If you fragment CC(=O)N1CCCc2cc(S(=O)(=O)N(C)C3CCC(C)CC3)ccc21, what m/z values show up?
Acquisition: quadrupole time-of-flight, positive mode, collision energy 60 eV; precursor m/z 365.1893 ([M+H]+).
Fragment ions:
77.0386 / 7 C6H5+; 79.0545 / 7 C6H7+; 91.0544 / 6 C7H7+; 103.0545 / 7 C8H7+; 104.0495 / 10 C7H6N+; 105.0701 / 13 C8H9+; 106.0653 / 8 C7H8N+; 117.0576 / 25 C8H7N+; 118.0648 / 13 C8H8N+; 130.0655 / 7 C9H8N+; 131.0734 / 12 C9H9N+; 132.0813 / 96 C9H10N+; 133.0887 / 59 C9H11N+; 146.0604 / 15 C9H8NO+; 148.0762 / 100 C9H10NO+; 174.0920 / 94 C11H12NO+
Ion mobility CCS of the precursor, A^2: 187.6
